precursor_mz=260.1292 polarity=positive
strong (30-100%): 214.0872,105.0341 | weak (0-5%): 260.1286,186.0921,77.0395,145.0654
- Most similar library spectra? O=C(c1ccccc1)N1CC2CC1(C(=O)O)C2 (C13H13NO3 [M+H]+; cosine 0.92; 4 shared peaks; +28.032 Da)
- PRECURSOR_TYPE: [M+H]+
- Formula: C15H17NO3
- Label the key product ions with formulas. 214.0872 C13H12NO2+, 186.0921 C12H12NO+, 105.0341 C7H5O+
- Tentative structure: CCOC(=O)C12CC(CN1C(=O)c1ccccc1)C2
- Identified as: ethyl 2-benzoyl-2-azabicyclo[2.1.1]hexane-1-carboxylate
- Instrument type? Bruker timsTOF Pro 2
- CE: 20 eV
